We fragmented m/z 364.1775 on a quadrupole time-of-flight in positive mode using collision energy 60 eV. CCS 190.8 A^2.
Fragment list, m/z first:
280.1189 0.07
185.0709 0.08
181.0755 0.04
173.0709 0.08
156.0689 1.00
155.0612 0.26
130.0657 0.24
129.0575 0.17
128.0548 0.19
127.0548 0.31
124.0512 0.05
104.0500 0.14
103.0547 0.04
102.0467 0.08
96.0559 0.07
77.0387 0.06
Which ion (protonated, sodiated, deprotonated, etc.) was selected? [M+H]+
Neutral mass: 363.1695
Give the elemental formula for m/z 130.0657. C9H8N+
Any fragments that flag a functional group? 77.0387 = phenyl
What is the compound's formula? C20H21N5O2
Hydrogen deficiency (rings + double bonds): 13
Can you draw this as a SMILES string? Cc1c(NC(=O)c2cnnc(-c3ccccc3)c2)cnn1C1CCOCC1
